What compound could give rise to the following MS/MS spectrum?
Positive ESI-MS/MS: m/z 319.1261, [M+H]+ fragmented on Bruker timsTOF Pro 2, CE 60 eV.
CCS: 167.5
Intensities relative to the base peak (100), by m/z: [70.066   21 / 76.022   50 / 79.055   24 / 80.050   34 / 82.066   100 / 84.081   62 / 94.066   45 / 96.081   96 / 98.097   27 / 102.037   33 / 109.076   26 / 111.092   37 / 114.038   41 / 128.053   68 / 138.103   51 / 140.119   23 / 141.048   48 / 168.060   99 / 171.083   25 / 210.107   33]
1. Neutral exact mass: 318.1184
2. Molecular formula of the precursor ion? C12H23N4O2S2+
3. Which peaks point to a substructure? 84.081 = tetrahydropyridinium (piperidine type)
4. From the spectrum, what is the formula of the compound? C12H22N4O2S2
5. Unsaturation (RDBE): 4
6. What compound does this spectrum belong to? N-({1-[3-(propan-2-yl)-1,2,4-thiadiazol-5-yl]piperidin-3-yl}methyl)methanesulfonamide
7. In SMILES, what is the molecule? CC(C)c1nsc(N2CCCC(CNS(C)(=O)=O)C2)n1
